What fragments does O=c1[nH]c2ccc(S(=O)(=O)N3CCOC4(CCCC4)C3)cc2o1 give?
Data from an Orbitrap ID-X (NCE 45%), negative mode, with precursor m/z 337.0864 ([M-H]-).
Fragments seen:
# Big peaks (over 30%)
337.086 [C15H17N2O5S-] / 149.011 / 133.016 [C7H3NO2-]
# Mid-size peaks (5 to 30%)
196.978 [C7H3NO4S-]
# Small peaks (up to 5%)
136.003 / 81.021 [C4H3NO-] / 68.014 / 65.998
